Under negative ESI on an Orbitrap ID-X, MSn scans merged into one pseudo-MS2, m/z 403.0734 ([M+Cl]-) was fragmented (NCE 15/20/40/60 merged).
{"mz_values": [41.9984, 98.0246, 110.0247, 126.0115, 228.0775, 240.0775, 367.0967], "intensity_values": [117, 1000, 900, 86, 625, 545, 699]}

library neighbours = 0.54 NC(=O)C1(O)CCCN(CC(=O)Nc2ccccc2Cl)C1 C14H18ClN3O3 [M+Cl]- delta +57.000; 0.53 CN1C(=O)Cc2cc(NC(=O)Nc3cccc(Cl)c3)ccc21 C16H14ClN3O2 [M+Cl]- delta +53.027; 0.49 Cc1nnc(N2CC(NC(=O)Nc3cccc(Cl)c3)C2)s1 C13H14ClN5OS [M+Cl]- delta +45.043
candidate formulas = C19H17ClN4O2 (0.0 ppm), C14H22F2N2O3S2 (0.0 ppm), C18H17N4O3P (+0.5 ppm), C13H24ClF3O4S (+1.1 ppm); 70 CHNOPSFCl formulas within 5 ppm
formula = C19H17ClN4O2
precursor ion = C19H17Cl2N4O2-
neutral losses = ClH (hydrogen chloride) to 367.0967
rdbe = 13
groups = amide, lactam, benzene ring, imidazole, aryl chloride
smiles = c1cc(N2CC(C(=O)NCc3nc4ccccc4[nH]3)CC2=O)ccc1Cl
